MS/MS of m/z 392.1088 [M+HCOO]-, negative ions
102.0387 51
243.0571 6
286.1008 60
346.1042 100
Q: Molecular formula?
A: C17H18FN3O2S
Q: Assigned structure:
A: O=C(NCc1ccc(Oc2ccc(F)cc2)nc1)N1CCSCC1
Q: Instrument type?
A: Bruker timsTOF Pro 2
Q: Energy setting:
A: 20 eV
Q: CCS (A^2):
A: 196.6
